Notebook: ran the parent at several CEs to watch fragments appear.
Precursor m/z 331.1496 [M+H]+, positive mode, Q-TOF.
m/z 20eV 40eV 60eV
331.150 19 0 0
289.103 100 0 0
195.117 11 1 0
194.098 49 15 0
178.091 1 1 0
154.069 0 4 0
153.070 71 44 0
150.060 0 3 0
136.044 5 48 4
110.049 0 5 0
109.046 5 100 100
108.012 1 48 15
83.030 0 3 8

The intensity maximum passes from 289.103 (C12H18FN2O3S+) at low energy to 109.046 (C7H6F+) at high energy.
{"fragments": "289.103 C12H18FN2O3S+; 194.098 C11H13FNO+; 136.044 C4H10NO2S+; 109.046 C7H6F+; 108.012 C2H6NO2S+", "formula": "C15H23FN2O3S", "smiles": "O=S(C)(=O)N(CCCNC(=O)Cc1ccc(F)cc1)C(C)C"}
